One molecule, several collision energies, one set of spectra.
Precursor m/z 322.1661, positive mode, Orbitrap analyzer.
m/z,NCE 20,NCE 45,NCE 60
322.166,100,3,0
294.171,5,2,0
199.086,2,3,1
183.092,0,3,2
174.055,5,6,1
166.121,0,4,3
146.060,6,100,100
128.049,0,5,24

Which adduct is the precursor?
[M+H]+
Assign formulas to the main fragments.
128.049 C9H6N+
Chemical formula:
C18H19N5O
Name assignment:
2-[3-(PROPAN-2-YL)-5H,6H,7H,8H-[1,2,4]TRIAZOLO[4,3-A]PYRAZINE-7-CARBONYL]QUINOLINE
What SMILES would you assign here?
CC(C)c1nnc2n1CCN(C(=O)c1ccc3ccccc3n1)C2
